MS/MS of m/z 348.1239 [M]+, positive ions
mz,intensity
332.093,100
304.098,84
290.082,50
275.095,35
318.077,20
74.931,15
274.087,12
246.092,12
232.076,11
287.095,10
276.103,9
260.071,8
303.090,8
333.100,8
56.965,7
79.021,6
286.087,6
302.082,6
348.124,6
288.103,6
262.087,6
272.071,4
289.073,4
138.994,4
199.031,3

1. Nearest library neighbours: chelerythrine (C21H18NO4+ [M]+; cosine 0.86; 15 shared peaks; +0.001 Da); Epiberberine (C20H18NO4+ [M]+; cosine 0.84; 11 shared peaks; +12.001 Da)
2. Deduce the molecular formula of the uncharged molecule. C21H18NO4+
3. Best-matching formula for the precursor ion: C21H18NO4+
4. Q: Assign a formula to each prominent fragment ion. 332.093 C20H14NO4+; 318.077 C19H12NO4+; 304.098 C19H14NO3+; 290.082 C18H12NO3+; 287.095 C19H13NO2+; 276.103 C18H14NO2+; 275.095 C18H13NO2+; 274.087 C18H12NO2+
5. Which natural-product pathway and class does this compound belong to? Alkaloids > Tyrosine alkaloids > Isoquinoline alkaloids
6. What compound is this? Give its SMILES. COc1cc2c[n+](C)c3c4cc5c(cc4ccc3c2cc1OC)OCO5
7. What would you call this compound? Nitidine
8. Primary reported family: Rutaceae
9. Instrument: Orbitrap ID-X
10. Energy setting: 60% (normalized)
